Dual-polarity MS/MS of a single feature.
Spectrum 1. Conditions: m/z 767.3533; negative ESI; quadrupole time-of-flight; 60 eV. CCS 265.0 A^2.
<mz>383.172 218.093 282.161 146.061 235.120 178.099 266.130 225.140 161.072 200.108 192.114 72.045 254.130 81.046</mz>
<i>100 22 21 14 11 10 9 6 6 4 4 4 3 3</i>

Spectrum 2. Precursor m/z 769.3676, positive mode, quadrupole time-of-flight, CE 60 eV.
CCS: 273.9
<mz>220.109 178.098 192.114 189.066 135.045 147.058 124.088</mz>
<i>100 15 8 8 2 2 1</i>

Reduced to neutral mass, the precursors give 384.1803 from 767.3533 as [2M-H]-; 384.1802 from 769.3676 as [2M+H]+.
Question: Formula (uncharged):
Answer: C20H24N4O4
Question: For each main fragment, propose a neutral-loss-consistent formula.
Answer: from the [2M-H]- precursor, 383.172 C20H23N4O4-; 282.161 C17H20N3O-; 235.120 C11H15N4O2-; 218.093 C11H12N3O2-; 146.061 C9H8NO-
Question: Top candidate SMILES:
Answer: CN(Cc1ccc(C(=O)O)cc1)C(=O)C1CCC(=O)N(C)C1c1cnn(C)c1
